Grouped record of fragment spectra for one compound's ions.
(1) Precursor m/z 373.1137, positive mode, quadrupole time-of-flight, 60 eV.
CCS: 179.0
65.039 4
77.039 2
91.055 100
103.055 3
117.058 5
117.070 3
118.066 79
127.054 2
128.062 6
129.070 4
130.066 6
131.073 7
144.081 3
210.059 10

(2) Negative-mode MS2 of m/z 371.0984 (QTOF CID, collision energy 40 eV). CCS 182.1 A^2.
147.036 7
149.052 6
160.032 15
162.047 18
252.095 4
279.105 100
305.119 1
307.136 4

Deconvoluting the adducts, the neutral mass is 372.1064 from 373.1137 as [M+H]+, 372.1057 from 371.0984 as [M-H]-.
Q: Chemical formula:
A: C18H17FN4O2S
Q: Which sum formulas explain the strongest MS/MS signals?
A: from the [M+H]+ precursor, 210.059 C10H12NO2S+; 144.081 C10H10N+; 129.070 C10H9+; 118.066 C8H8N+; 91.055 C7H7+
Q: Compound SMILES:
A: O=S1(=O)CCCN1c1cccc(CNc2ncnc3ccc(F)cc23)c1
Q: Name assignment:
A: 2-(3-{[(6-fluoroquinazolin-4-yl)amino]methyl}phenyl)-1lambda6,2-thiazolidine-1,1-dione
